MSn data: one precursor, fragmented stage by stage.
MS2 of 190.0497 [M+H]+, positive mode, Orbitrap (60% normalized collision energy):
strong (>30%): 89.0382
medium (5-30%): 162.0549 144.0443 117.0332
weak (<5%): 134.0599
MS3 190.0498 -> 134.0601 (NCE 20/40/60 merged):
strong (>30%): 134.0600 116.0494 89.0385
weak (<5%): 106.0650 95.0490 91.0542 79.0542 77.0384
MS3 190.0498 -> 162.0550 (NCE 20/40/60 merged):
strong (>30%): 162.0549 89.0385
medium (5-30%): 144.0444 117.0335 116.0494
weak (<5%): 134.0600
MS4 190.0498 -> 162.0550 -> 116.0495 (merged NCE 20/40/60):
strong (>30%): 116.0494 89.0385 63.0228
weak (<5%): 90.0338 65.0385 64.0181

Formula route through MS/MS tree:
C10H8NO3+ -(C2O2)-> C8H8NO+
C10H8NO3+ -(CO)-> C9H8NO2+ -(CH2O2)-> C8H6N+
- Empirical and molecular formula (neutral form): C10H7NO3
- What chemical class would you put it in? Isoquinolines and derivatives
- What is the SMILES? O=C(O)c1cc2ccccc2c(=O)[nH]1
- What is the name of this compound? 1-oxo-1,2-dihydroisoquinoline-3-carboxylic acid
